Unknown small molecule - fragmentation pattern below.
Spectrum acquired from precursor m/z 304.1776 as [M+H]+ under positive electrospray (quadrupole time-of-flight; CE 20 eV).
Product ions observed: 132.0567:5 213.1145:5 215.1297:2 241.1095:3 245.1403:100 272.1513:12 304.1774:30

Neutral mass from [M+H]+: 304.1776 - 1.0073 = 303.1703 Da.
Against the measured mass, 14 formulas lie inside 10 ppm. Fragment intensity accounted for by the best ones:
C15H21N5O2 +2.6 ppm, 98%
C13H26N3O3P -2.8 ppm, 100%
C14H26ClN3O2 -3.4 ppm, 98%
Fragment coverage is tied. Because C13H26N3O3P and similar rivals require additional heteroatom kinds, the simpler C15H21N5O2 is chosen (+2.6 ppm; RDBE 8).
Here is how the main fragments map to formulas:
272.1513 C14H18N5O+, loss of methanol (CH4O)
245.1403 C13H17N4O+, loss of C2H5NO
241.1095 C13H13N4O+, loss of C2H9NO
213.1145 C12H13N4+, loss of C3H9NO2
132.0567 C7H6N3+, loss of C8H16N2O2
In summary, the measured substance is CNC(=O)C1(COC)CCCN1Cc1cn2cccnc2n1, of composition C15H21N5O2.
